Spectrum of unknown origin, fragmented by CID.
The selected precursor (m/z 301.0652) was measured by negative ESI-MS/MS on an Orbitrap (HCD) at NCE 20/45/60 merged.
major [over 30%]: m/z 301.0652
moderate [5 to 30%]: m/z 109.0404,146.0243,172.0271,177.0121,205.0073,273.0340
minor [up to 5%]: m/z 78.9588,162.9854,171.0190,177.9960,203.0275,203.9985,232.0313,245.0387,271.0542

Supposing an [M-H]- ion, M works out to 301.0652 + 1.0073 = 302.0725 Da.
Of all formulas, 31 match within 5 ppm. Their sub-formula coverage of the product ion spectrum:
C15H14N2O3S -0.1 ppm, 96%
C7H16ClFN6O2S -1.1 ppm, 89%
C12H15FN2O4S -3.9 ppm, 89%
Fragment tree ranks C15H14N2O3S first (-0.1 ppm, RDBE 10).
Fragment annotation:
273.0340 C13H9N2O3S-, loss of ethylene (C2H4)
245.0387 C12H9N2O2S-, loss of C3H4O
205.0073 C9H5N2O2S-, loss of C6H8O
177.0121 C8H5N2OS-, loss of C7H8O2
Answer: C15H14N2O3S, O=C(Nc1nc(-c2ccc3c(c2)OCCO3)cs1)C1CC1
